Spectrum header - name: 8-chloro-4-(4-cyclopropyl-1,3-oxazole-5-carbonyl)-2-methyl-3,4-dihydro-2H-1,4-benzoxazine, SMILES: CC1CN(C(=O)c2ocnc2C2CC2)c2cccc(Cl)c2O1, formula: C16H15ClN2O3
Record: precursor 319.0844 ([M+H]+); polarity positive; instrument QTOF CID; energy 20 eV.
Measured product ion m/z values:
m/z:81.0347, intensity:3
m/z:108.0451, intensity:23
m/z:136.0400, intensity:100
m/z:138.0551, intensity:3
m/z:154.0058, intensity:3
m/z:182.0379, intensity:11
m/z:184.0525, intensity:2
m/z:210.0329, intensity:20
m/z:255.1140, intensity:3
m/z:291.0905, intensity:6
m/z:319.0852, intensity:68
